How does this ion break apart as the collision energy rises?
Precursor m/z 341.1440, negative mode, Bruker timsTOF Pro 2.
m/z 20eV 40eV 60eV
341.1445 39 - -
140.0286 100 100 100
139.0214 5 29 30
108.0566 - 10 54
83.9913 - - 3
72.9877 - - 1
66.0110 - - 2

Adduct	[M-H]-
Fragments	140.0286 C5H6N3S-; 108.0566 C5H6N3-
Formula	C18H22N4OS
Smiles	C1(c2nnc(SC3CCN(c4c(C)cc(C)cc4C)C3=O)[nH]2)CC1
